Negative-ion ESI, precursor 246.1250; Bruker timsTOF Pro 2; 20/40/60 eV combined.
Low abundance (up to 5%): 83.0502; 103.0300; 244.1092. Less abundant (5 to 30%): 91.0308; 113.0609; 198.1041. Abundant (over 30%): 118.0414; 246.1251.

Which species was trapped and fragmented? [M-H]-. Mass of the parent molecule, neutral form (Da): 247.1321. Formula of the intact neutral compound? C13H17N3O2. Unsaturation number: 7. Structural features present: alcohol, aniline nitrogen, nitrile, pyridine. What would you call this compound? 5-{[3-hydroxy-2-(oxolan-3-yl)propyl]amino}pyridine-2-carbonitrile. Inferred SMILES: N#Cc1ccc(NCC(CO)C2CCOC2)cn1.
